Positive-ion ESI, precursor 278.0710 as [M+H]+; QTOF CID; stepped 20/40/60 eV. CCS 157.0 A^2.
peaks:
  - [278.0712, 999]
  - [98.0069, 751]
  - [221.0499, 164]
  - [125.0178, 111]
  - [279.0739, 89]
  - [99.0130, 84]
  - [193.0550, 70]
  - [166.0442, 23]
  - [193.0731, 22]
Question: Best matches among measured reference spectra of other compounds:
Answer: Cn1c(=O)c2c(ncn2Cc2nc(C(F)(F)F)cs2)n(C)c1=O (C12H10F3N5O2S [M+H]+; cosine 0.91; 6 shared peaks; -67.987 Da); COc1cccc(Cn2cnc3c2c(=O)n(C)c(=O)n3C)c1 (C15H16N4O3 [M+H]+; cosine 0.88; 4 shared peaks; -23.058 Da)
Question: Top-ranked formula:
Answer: C11H11N5O2S
Question: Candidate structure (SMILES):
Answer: c1nc2c(c(=O)n(C)c(=O)n2C)n1Cc1nccs1
